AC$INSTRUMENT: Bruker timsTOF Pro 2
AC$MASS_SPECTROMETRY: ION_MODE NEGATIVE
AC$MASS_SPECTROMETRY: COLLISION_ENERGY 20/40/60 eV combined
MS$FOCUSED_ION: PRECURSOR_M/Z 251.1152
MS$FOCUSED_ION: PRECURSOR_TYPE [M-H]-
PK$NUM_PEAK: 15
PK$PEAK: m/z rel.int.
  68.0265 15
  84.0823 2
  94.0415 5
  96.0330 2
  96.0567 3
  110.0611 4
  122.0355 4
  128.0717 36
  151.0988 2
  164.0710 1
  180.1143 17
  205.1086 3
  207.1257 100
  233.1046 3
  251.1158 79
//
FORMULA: C11H16N4O3
SMILES: CC(C(=O)N1CCCCC1C(=O)O)n1cncn1
